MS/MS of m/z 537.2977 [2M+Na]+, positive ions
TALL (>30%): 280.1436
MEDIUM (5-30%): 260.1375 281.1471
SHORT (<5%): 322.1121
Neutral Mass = 257.1540
Formula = C12H20FN3O2
Fragments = 280.1436 C12H20FN3NaO2+, 260.1375 C12H19N3NaO2+
Instrument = Bruker timsTOF Pro 2
Collision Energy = 40 eV
Ccs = 217.4
